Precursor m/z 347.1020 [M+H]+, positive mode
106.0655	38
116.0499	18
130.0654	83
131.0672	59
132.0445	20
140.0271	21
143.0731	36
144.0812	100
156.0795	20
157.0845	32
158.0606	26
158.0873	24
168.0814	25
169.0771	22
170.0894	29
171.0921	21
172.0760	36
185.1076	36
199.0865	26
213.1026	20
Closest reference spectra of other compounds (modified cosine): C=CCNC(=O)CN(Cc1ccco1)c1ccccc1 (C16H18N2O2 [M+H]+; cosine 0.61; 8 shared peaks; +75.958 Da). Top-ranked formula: C15H15ClN6O2. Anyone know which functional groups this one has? amide, benzene ring, aryl chloride. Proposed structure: Cc1noc(Cl)c1CCC(=O)Nc1cccc(Cc2nn[nH]n2)c1. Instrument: Bruker timsTOF Pro 2. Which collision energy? 40 eV. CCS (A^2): 170.8.
